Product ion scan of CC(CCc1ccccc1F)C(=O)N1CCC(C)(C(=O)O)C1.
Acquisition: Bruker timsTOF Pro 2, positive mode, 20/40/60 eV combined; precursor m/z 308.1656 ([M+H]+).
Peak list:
83.029 | 5; 84.081 | 13; 109.045 | 100; 112.076 | 7; 130.087 | 30; 151.092 | 9; 179.088 | 3; 308.166 | 29
CCS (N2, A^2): 166.6
